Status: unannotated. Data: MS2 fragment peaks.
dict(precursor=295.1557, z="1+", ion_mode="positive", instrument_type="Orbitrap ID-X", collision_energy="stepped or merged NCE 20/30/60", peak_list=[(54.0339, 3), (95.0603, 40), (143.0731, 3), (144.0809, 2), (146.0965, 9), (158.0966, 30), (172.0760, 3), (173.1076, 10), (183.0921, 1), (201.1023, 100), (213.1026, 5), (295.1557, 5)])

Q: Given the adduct [M+H]+, what is the neutral mass? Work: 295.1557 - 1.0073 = 294.1484 Da.
5 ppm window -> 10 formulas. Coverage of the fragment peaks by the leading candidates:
C9H20ClFN8 +0.3 ppm, 99%
C17H18N4O +1.2 ppm, 100%
C14H19FN4O2 -2.7 ppm, 97%
C15H23N2O2P -4.4 ppm, 97%
Scoring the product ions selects C17H18N4O (mass error +1.2 ppm, RDBE 11).
Explained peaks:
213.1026 C13H13N2O+, loss of C4H6N2
201.1023 C12H13N2O+, loss of C5H6N2
173.1076 C11H13N2+, loss of C6H6N2O
158.0966 C11H12N+, loss of C6H7N3O
146.0965 C10H12N+, loss of C7H7N3O
95.0603 C5H7N2+, loss of C12H12N2O
Structural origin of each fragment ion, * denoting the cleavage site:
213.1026 *CN1CCc2c(c3ccccc3n2C)C1=O
201.1023 *N1CCc2c(c3ccccc3n2C)C1=O
158.0966 *CCc1c(*)c2ccccc2n1C
146.0965 *Cc1c(*)c2ccccc2n1C
Is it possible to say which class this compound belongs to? N-alkylindoles
The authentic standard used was alosetron, C17H18N4O, SMILES Cc1[nH]cnc1CN1CCc2c(c3ccccc3n2C)C1=O.
